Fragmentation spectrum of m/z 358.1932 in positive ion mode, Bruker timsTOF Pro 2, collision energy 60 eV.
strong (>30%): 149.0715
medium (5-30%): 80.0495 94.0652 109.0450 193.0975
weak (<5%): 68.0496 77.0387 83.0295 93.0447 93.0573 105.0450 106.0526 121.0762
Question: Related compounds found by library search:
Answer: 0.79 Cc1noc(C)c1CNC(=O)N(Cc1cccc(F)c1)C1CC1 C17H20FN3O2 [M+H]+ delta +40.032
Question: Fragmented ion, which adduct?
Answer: [M+H]+
Question: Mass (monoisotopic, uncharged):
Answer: 357.1853
Question: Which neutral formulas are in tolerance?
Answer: C20H24FN3O2 (+1.9 ppm), C18H29FNO3P (-2.8 ppm), C10H22F3N9O2 (+3.0 ppm), C18H32NO2PS (-9.0 ppm); 48 CHNOPSFCl formulas within 10 ppm
Question: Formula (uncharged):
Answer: C20H24FN3O2
Question: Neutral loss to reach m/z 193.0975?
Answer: C10H12FN
Question: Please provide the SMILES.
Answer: CC1Cc2c(C(=O)N(Cc3cccc(F)c3)C3CC3)nn(C)c2C(C)O1
